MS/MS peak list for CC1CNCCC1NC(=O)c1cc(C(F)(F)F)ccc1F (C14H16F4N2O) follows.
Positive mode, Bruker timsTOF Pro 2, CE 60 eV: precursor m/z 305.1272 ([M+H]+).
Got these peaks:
+++ (over 30%) at m/z 98.096 163.017 191.012.
++ (5 to 30%) at m/z 69.070 79.055 82.065 83.073.
+ (up to 5%) at m/z 70.066 77.039 81.070 143.012 148.087 149.071 190.025 208.039.
Collision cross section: 168.0
